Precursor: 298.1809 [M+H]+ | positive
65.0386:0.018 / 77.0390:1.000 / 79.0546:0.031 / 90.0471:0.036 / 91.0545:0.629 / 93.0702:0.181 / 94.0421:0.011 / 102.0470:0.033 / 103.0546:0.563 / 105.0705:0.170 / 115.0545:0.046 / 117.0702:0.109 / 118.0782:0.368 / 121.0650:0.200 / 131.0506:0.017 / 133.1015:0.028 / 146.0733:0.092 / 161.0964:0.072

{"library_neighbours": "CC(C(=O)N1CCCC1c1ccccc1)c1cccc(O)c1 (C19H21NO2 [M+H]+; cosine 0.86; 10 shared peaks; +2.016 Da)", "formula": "C19H23NO2", "fragments": "103.0546 C8H7+; 91.0545 C7H7+; 77.0390 C6H5+", "diagnostic_ions": "91.0545 = benzyl/tropylium, 77.0390 = phenyl", "rdbe": "9", "smiles": "CC(C)(C)c1ccc(C(=O)NCCc2ccc(O)cc2)cc1", "instrument": "Bruker timsTOF Pro 2", "collision_energy": "60 eV", "ccs": "179.4"}
